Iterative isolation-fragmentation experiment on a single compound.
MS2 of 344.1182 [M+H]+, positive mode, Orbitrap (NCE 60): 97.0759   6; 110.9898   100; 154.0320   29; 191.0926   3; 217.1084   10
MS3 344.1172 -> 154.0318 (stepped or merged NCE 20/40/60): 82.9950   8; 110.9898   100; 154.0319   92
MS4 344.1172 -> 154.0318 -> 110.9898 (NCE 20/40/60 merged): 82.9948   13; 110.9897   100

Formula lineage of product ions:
C16H18N5O2S+ -(C9H10N4O)-> C7H8NOS+ -(C2H5N)-> C5H3OS+
Deduce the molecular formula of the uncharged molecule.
C16H17N5O2S
Structure, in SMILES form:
Cc1cc(C)n(-c2ccc(=O)n(CCNC(=O)c3cccs3)n2)n1
